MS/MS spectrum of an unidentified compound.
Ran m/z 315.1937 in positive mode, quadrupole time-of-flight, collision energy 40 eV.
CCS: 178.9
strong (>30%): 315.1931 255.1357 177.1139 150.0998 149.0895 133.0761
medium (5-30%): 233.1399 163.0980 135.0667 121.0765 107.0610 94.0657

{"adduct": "[M+H]+", "formula": "C16H22N6O", "smiles": "Cn1cc(C2(C)CN(c3cc(NC4CC4)ncn3)CCO2)cn1"}
